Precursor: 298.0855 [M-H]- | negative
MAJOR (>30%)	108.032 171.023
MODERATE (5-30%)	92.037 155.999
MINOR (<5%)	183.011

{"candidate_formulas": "C9H15F2N3O6 (-0.4 ppm), C14H18ClNO4 (+1.1 ppm), C12H17N3O4S (-4.0 ppm), C8H19ClN5O3P (+4.6 ppm); 22 CHNOPSFCl formulas within 5 ppm", "formula": "C12H17N3O4S", "fragments": "171.023 C6H7N2O2S-; 155.999 C5H4N2O2S-; 108.032 C5H4N2O-; 92.037 C5H4N2-", "smiles": "CS(=O)(=O)c1ccc(NC(=O)NC2CCOCC2)cn1", "instrument": "Orbitrap ID-X", "collision_energy": "NCE 60"}
